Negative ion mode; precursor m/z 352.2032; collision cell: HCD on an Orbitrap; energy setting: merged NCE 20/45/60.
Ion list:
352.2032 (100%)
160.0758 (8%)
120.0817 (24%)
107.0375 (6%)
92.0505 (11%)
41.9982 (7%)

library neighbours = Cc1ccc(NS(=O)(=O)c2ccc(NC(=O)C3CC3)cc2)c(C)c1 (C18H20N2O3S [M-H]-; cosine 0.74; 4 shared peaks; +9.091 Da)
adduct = [M-H]-
formula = C21H27N3O2
precursor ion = C21H26N3O2-
diagnostic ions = 41.9982 = cyanate
smiles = COc1ccccc1N1CCC(CNC(=O)c2cc3c([nH]2)CCCC3)C1
